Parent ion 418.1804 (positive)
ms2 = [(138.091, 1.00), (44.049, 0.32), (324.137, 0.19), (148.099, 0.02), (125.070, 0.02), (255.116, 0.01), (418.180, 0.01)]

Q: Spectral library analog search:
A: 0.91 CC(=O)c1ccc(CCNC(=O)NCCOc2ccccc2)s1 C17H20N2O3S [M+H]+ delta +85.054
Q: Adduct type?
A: [M+H]+
Q: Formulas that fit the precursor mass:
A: C17H30ClF2NO6 (+0.4 ppm), C14H27N9O2S2 (+0.5 ppm), C21H27N3O4S (+2.1 ppm), C18H31ClF3NO2S (+3.6 ppm), C24H23F4NO (+3.7 ppm); 65 CHNOPSFCl formulas within 5 ppm
Q: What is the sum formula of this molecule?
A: C21H27N3O4S
Q: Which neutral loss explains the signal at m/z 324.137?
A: C6H6O
Q: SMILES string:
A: C(CNC(=O)Nc1ccc2c(c1)CN(S(=O)(=O)CCC)CC2)Oc1ccccc1
Q: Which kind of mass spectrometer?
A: Orbitrap ID-X
Q: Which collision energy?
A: NCE 30%
